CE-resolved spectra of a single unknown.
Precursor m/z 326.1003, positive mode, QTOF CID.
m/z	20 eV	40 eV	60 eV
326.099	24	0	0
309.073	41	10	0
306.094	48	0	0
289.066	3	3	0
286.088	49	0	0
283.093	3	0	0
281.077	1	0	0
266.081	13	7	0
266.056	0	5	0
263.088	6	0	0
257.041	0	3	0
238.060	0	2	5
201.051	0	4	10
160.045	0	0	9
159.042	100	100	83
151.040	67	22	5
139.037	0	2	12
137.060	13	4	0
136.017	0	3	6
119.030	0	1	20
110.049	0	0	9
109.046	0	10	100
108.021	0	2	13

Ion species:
[M+H]+
Which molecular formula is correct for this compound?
C16H14F3NO3
SMILES:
COc1cccc(C(N)=O)c1OCc1cccc(C(F)(F)F)c1
Which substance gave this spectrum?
3-methoxy-2-{[3-(trifluoromethyl)phenyl]methoxy}benzamide
